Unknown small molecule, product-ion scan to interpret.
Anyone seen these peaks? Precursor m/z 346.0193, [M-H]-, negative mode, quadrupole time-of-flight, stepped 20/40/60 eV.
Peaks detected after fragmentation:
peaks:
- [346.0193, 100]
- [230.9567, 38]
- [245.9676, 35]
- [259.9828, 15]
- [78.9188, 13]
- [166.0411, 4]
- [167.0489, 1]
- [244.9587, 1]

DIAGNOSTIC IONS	78.9188 = bromide
FORMULA	C15H14BrN3O2
RDBE	10
SMILES	N#Cc1cnc2c(Br)cccc2c1NCC1(O)CCOC1
